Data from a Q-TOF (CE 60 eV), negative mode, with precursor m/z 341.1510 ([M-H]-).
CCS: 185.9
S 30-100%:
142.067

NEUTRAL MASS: 342.1580
FORMULA: C19H22N2O4
SMILES: Cc1cc(C(=O)N(CCC(=O)O)C2CCOCC2)c2ccccc2n1
